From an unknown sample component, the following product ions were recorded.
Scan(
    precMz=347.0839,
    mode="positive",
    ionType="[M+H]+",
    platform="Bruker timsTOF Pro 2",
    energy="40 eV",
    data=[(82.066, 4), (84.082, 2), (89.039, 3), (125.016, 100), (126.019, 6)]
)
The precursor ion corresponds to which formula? C14H20ClN2O4S+. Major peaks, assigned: 125.016 C7H6Cl+; 89.039 C7H5+; 82.066 C5H8N+. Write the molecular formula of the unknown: C14H19ClN2O4S. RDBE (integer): 6. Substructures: carboxylic acid, sulfonamide, benzene ring, piperidine, aryl chloride. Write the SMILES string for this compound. c1ccc(CN(C)S(=O)(=O)N2CCC(C(=O)O)CC2)cc1Cl. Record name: 1-{[(3-chlorophenyl)methyl](methyl)sulfamoyl}piperidine-4-carboxylic acid.
